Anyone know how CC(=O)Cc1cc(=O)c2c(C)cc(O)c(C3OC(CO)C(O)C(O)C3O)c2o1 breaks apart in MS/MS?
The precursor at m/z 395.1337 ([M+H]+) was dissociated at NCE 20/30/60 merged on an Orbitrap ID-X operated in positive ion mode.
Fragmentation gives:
mass/charge	203.071	204.079	217.087	233.082	245.081	275.092	299.092	329.102	341.102	359.113	377.123	395.134
RA	433	320	167	550	267	745	337	203	149	262	341	1000
label	C12H11O3+	C12H12O3+	C13H13O3+	C13H13O4+	C14H13O4+	C15H15O5+	C17H15O5+	C18H17O6+	C19H17O6+	C19H19O7+	C19H21O8+	C19H23O9+
